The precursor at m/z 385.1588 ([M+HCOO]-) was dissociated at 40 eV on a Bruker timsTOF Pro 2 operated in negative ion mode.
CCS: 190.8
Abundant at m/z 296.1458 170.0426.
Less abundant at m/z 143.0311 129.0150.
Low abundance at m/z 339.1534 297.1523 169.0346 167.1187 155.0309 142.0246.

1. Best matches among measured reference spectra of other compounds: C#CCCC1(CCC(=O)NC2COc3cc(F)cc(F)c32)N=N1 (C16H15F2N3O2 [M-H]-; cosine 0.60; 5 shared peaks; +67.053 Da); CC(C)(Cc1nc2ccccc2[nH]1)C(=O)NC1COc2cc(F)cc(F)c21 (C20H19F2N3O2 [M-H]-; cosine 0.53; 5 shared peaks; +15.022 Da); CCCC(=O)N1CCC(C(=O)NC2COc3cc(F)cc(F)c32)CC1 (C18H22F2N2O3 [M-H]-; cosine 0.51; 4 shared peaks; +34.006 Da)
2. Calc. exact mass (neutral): 340.1598
3. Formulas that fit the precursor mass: C17H22F2N2O3 (+2.2 ppm), C13H21FN8S (+3.5 ppm), C15H19F3N6 (-5.1 ppm), C16H30ClFO2S (-9.7 ppm); 46 CHNOPSFCl formulas within 10 ppm
4. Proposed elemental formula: C17H22F2N2O3
5. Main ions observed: 296.1458 C16H20F2NO2-; 170.0426 C8H6F2NO-; 169.0346 C8H5F2NO-; 167.1187 C9H15N2O-; 143.0311 C7H5F2O-
6. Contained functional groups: urea; benzene ring; aryl fluoride
7. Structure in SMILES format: O=C(NCCCC1CCCCO1)NC1COc2cc(F)cc(F)c21
